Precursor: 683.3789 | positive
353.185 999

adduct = [2M+Na]+
formula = C19H26N2O3
instrument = Bruker timsTOF Pro 2
collision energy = 20/40/60 eV combined
ccs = 256.4
